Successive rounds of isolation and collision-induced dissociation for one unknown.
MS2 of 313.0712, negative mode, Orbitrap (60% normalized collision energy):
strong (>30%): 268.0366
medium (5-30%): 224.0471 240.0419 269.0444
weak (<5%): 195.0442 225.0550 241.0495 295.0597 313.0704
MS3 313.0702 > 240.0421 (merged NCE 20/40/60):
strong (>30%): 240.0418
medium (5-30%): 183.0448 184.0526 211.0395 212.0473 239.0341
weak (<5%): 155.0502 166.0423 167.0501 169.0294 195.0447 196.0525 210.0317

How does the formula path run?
C17H13O6- -(C3H5O2)-> C14H8O4-
{"adduct": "[M-H]-", "formula": "C17H14O6", "class": "Anthraquinones", "np_class": "Polyketides; Polycyclic aromatic polyketides; Anthraquinones and anthrones", "smiles": "CC(O)Cc1cc(O)c2c(c1)C(=O)c1cc(O)cc(O)c1C2=O", "name": "1,3,8-trihydroxy-6-[(2S)-2-hydroxypropyl]anthracene-9,10-dione", "reported_from": "Penicillium restrictum, Penicillium oxalicum, Echinaster echinophorus and others"}
